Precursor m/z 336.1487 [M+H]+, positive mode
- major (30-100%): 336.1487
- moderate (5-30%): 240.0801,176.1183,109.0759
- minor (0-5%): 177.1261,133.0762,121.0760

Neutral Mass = 335.1416
Formula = C15H21N5O2S
Fragments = 240.0801 C10H14N3O2S+, 176.1183 C10H14N3+, 109.0759 C6H9N2+
Smiles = Cc1ccnc(N2CCN(S(=O)(=O)c3c(C)cnn3C)CC2)c1
Name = 1-[(1,4-dimethyl-1H-pyrazol-5-yl)sulfonyl]-4-(4-methylpyridin-2-yl)piperazine
Instrument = Orbitrap ID-X
Collision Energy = NCE 20
